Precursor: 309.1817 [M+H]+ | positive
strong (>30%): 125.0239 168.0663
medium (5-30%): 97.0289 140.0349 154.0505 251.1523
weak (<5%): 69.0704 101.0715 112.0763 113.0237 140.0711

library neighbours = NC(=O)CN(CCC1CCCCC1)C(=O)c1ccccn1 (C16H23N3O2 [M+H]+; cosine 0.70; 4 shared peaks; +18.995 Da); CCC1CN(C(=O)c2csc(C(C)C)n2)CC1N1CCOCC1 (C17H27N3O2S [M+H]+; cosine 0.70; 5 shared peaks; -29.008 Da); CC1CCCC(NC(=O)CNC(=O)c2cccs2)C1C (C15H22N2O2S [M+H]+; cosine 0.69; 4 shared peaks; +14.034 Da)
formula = C16H24N2O4
groups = amide, tertiary amine
name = 2-[(2-cyclohexylethyl)[(5-hydroxy-4-oxo-4H-pyran-2-yl)methyl]amino]acetamide
smiles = C1(CCN(CC(N)=O)Cc2cc(=O)c(O)co2)CCCCC1
instrument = Bruker timsTOF Pro 2
collision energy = 40 eV
ccs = 179.2
